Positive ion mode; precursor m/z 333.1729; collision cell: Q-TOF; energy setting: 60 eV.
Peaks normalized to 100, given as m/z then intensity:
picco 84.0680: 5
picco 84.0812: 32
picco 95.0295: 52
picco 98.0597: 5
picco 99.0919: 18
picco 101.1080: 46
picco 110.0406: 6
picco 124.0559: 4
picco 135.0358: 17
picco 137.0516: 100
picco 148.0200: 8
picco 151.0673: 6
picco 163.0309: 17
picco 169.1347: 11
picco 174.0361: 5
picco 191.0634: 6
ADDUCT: [M+H]+
FORMULA: C17H21FN4O2
SMILES: CC1CN(C(=O)CCCc2nc(-c3ccc(F)cc3)no2)CCN1
